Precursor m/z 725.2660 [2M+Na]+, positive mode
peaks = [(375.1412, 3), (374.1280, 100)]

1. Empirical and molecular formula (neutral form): C20H18FN3O2
2. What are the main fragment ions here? 374.1280 C20H18FN3NaO2+
3. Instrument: Bruker timsTOF Pro 2
4. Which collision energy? 60 eV
5. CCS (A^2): 246.6
